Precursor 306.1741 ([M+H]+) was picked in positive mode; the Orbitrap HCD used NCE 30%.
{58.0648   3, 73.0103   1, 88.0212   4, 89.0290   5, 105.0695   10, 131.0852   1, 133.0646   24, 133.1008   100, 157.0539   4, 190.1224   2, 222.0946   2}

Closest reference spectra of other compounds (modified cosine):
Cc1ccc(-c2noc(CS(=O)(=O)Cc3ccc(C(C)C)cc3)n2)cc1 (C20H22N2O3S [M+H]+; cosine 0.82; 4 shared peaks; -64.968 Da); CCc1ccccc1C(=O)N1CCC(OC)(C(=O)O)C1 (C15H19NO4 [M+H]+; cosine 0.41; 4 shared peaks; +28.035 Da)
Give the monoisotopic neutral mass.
305.1674
Which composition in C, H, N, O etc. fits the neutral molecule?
C15H23N5S
Give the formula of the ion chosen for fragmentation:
C15H24N5S+
Which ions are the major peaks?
157.0539 C5H9N4S+, 133.1008 C10H13+, 105.0695 C8H9+, 89.0290 C3H7NS+, 88.0212 C3H6NS+
